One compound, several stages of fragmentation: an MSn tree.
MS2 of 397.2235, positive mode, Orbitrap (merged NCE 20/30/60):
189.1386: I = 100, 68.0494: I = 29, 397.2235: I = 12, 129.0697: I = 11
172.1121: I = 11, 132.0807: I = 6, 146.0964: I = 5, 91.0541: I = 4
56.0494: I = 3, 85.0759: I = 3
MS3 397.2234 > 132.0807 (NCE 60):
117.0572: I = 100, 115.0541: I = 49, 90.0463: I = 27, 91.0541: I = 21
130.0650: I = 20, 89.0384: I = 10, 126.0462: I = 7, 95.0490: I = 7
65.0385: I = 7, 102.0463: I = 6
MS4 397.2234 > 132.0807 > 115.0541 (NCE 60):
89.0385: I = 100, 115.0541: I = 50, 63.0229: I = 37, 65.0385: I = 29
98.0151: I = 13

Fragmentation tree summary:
C22H29N4O3+ -(C13H19N3O3)-> C9H10N+ -(H3N)-> C9H7+
Adduct: [M+H]+
Formula: C22H28N4O3
Smiles: CC(C(=O)N1CCN(C(=O)c2ccco2)CC1)N1CC(N)C(c2ccccc2)C1
